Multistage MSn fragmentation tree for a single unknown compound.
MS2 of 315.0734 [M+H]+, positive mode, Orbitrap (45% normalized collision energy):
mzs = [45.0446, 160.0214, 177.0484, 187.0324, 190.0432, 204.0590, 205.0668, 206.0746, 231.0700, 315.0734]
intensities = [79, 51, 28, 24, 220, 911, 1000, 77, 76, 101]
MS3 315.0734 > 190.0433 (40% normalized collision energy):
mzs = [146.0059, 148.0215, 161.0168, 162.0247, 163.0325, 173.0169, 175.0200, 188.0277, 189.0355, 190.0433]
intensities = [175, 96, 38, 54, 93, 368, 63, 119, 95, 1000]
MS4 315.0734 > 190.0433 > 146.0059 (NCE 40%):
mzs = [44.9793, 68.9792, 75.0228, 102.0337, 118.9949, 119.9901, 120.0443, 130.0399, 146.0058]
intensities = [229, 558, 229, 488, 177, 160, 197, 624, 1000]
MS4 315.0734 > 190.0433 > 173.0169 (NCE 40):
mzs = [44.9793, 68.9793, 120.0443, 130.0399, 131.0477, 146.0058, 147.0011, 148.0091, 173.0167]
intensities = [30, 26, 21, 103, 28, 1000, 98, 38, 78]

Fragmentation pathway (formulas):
C15H15N4S2+ -(C6H7NS)-> C9H8N3S+ -(CH4N2)-> C8H4NS+
C15H15N4S2+ -(C6H7NS)-> C9H8N3S+ -(H3N)-> C9H5N2S+
formula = C15H14N4S2
smiles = C(=NNc1ncnc2sc3c(c12)CCCC3)c1cccs1
